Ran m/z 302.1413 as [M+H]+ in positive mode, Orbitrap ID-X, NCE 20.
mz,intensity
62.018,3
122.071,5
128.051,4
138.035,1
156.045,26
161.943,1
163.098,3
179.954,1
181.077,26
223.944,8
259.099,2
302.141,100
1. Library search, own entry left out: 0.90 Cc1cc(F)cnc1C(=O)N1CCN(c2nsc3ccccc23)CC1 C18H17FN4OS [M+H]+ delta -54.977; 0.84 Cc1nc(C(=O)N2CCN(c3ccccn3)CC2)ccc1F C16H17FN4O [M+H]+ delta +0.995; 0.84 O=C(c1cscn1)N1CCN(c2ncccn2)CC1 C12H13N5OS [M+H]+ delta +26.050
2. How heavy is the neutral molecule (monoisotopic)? 301.1339
3. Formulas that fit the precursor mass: C15H16FN5O (+0.4 ppm), C7H18ClF2N9 (-0.5 ppm), C8H24N5O3PS (+0.9 ppm), C11H21F2NO6 (+1.1 ppm); 13 CHNOPSFCl formulas within 5 ppm
4. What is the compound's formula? C15H16FN5O
5. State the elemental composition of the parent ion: C15H17FN5O+
6. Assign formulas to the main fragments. 181.077 C9H10FN2O+, 122.071 C6H8N3+
7. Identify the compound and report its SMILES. Cc1cc(F)cnc1C(=O)N1CCN(c2ncccn2)CC1
